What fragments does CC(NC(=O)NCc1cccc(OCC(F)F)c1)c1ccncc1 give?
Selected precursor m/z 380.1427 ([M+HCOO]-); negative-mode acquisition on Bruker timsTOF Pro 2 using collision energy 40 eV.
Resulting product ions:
[78.035,100] [132.032,9] [137.040,9] [144.045,37] [145.042,14] [146.066,13] [147.056,33] [157.048,9] [164.051,89] [172.040,11]
[192.047,12] [192.053,10]
CCS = 187.7
